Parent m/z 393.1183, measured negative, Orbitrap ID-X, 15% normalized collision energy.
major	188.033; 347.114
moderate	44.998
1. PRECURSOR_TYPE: [M+HCOO]-
2. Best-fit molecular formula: C17H15F3N4O
3. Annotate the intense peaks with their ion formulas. 347.114 C17H14F3N4O-; 188.033 C8H5F3NO-
4. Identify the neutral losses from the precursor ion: CH2O2 (formic acid from the adduct) to 347.114
5. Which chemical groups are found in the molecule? amide; benzene ring; pyridine; imidazole; trifluoromethyl
6. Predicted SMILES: Cn1c(CCNC(=O)c2ccc(C(F)(F)F)cc2)nc2cccnc21
7. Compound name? N-(2-{3-METHYL-3H-IMIDAZO[4,5-B]PYRIDIN-2-YL}ETHYL)-4-(TRIFLUOROMETHYL)BENZAMIDE
